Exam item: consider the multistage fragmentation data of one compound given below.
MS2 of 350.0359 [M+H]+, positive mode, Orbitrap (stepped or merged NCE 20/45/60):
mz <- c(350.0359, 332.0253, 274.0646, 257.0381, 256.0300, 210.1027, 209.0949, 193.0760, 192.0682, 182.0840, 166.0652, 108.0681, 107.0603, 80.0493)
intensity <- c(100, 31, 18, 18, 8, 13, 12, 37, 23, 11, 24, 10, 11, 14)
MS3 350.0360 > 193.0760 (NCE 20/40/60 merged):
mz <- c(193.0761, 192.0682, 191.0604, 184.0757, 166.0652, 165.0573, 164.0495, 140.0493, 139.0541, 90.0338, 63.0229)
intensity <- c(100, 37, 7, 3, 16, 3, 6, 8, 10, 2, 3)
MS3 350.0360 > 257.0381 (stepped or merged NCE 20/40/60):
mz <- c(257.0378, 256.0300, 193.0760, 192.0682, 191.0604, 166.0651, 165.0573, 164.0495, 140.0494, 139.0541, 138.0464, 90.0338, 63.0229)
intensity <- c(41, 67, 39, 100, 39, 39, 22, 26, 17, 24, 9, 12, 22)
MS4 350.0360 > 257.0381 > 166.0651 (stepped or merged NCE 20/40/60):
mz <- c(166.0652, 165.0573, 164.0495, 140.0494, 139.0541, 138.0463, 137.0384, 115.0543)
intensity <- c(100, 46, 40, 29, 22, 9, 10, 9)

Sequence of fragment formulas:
C15H13ClN3O3S+ -(C2H4ClNO3S)-> C13H9N2+
C15H13ClN3O3S+ -(C2H4ClNO)-> C13H9N2O2S+
- Best-fit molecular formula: C15H12ClN3O3S
- Propose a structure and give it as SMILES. O=C(CCl)Nc1cccc(NC2=NS(=O)(=O)c3ccccc32)c1
